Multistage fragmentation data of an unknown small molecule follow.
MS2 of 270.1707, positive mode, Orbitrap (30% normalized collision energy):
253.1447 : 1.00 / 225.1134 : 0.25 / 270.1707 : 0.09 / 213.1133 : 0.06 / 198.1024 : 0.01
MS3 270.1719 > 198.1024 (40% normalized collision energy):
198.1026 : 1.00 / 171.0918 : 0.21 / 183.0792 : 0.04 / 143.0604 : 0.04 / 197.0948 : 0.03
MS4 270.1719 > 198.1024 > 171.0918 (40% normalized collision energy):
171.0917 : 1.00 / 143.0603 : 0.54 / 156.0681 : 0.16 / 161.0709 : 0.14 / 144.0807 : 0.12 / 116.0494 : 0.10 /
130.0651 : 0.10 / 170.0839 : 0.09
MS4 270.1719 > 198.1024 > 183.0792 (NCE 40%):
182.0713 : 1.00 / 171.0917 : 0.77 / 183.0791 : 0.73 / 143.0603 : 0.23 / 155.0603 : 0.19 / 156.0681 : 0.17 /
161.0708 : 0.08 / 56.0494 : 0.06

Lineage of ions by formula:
C15H20N5+ -(C3H8N2)-> C12H12N3+ -(CHN)-> C11H11N2+
C15H20N5+ -(C3H8N2)-> C12H12N3+ -(CH3)-> C11H9N3+
adduct: [M+H]+
formula: C15H19N5
smiles: Cc1ccc2nc(NCCCN)c3ncc(C)n3c2c1
